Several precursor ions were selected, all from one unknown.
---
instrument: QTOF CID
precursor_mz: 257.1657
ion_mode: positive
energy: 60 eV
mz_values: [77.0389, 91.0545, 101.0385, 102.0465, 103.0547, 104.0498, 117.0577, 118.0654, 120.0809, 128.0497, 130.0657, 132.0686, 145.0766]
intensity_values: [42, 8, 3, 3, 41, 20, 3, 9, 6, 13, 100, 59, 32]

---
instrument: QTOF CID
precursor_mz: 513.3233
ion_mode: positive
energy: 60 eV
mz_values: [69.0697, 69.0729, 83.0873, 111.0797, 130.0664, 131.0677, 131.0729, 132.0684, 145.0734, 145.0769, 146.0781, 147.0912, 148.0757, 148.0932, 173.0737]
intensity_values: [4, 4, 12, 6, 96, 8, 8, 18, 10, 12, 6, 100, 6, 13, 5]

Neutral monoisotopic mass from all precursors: 256.1584 from 257.1657 as [M+H]+; 256.1580 from 513.3233 as [2M+H]+.
Q: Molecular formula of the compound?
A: C16H20N2O
Q: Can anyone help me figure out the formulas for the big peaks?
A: from the [2M+H]+ precursor, 147.0912 C9H11N2+, 145.0769 C9H9N2+, 132.0684 C8H8N2+, 130.0664 C9H8N+, 83.0873 C6H11+
Q: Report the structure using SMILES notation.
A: C=CC(C)(C)CC(=O)Nc1c(C)[nH]c2ccccc12
